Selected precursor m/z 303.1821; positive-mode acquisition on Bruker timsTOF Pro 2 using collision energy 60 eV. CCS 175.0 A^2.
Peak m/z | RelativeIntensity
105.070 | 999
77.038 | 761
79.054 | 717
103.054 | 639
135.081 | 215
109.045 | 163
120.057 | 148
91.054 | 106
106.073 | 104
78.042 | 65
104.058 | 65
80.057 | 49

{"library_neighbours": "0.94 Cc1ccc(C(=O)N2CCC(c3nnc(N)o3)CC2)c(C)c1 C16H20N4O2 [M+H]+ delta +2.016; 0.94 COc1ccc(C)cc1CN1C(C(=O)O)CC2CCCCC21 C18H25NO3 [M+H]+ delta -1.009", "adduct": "[M+H]+", "formula": "C16H22N4O2", "smiles": "COc1ccccc1C(C)NC(=O)CNCCn1cccn1", "name": "N-[1-(2-methoxyphenyl)ethyl]-2-{[2-(1H-pyrazol-1-yl)ethyl]amino}acetamide"}
